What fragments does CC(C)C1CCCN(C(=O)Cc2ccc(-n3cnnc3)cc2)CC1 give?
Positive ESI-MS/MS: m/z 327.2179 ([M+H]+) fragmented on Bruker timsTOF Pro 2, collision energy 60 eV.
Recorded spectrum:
strong (>30%): 89.039 [C7H5+] 90.047 [C7H6+] 131.061 159.080 [C11H11O+] 186.067 [C10H8N3O+]
medium (5-30%): 130.066 [C9H8N+] 131.050 [C9H7O+]
weak (<5%): 103.055 [C8H7+] 104.050 [C7H6N+] 104.062 105.058 [C7H7N+] 117.034 [C8H5O+] 129.058 [C9H7N+] 144.045 [C9H6NO+] 158.072 [C9H8N3+] 187.099 [C10H11N4+]
Ion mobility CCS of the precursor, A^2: 196.4
